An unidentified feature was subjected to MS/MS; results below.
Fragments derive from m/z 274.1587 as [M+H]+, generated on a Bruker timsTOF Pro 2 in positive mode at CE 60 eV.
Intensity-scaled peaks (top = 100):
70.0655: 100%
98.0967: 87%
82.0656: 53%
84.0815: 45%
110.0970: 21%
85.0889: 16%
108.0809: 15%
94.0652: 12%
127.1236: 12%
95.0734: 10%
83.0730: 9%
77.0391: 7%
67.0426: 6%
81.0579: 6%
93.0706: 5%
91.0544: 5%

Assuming [M+H]+, subtracting the adduct gives 274.1587 - 1.0073 = 273.1514 Da for the neutral.
Taking C12H23N3O2S from the 12 candidates at 10 ppm (+1.2 ppm error, RDBE 3).
Explaining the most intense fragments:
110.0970 C7H12N+, loss of C5H12N2O2S
108.0809 C7H10N+, loss of C5H14N2O2S
98.0967 C6H12N+, loss of C6H12N2O2S
85.0889 C5H11N+, loss of C7H13N2O2S
84.0815 C5H10N+, loss of C7H14N2O2S
82.0656 C5H8N+, loss of C7H16N2O2S
70.0655 C4H8N+, loss of C8H16N2O2S
Matched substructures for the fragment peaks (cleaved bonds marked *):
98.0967 *C(C)(C)NC(*)(C)C
70.0655 *CCCC#N
Compound: 4-[(3,3,5,5-tetramethylpiperazin-1-yl)sulfonyl]butanenitrile. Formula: C12H23N3O2S. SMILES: O=S(=O)(CCCC#N)N1CC(C)(C)NC(C)(C)C1.
